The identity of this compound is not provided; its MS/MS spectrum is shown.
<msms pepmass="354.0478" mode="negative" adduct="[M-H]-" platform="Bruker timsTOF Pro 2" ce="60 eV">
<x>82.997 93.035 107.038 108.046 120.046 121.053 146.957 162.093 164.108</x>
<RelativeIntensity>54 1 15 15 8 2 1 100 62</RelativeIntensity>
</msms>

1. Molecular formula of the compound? C15H17NO5S2
2. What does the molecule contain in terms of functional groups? carboxylic acid, phenol, aniline nitrogen, sulfonamide, benzene ring, thiophene
3. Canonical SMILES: CC(C)CN(c1cccc(O)c1)S(=O)(=O)c1cc(C(=O)O)cs1
